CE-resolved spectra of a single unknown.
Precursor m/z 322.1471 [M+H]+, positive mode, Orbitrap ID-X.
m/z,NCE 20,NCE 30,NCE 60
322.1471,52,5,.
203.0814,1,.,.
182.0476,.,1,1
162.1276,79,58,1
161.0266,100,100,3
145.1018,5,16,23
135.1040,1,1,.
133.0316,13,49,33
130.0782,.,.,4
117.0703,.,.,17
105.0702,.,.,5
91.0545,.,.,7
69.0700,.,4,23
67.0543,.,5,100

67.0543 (C5H7+) becomes the base peak at high energy, while 161.0266 (C6H9O3S+) holds that role at low energy.
Question: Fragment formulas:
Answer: 162.1276 C11H16N+, 161.0266 C6H9O3S+, 145.1018 C11H13+, 133.0316 C5H9O2S+, 117.0703 C9H9+, 69.0700 C5H9+, 67.0543 C5H7+
Question: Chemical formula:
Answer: C17H23NO3S
Question: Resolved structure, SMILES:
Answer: c1ccc2c(c1)C(C)(C)N(C(=O)C1CCS(=O)(=O)CC1)CC2
